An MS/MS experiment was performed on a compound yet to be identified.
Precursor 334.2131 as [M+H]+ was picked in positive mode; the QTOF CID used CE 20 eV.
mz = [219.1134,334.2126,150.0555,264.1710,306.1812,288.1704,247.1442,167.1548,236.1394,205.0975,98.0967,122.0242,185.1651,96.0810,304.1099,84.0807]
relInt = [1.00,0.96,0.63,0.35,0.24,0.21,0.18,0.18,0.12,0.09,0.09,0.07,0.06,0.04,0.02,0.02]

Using [M+H]+, the arithmetic 334.2131 - 1.0073 gives 333.2058 Da for M.
Formula: C18H27N3O3, +1.7 ppm, RDBE 7 (one of 18 candidates at 10 ppm).
Given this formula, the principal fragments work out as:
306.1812 C16H24N3O3+, loss of ethylene (C2H4)
288.1704 C16H22N3O2+, loss of ethanol (C2H6O)
264.1710 C14H22N3O2+, loss of C4H6O
219.1134 C12H15N2O2+, loss of C6H13NO
150.0555 C8H8NO2+, loss of C10H20N2O
Assigned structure CCOc1ncccc1C(=O)N1CCCC(CNC(=O)C(C)C)C1; molecular formula C18H27N3O3.
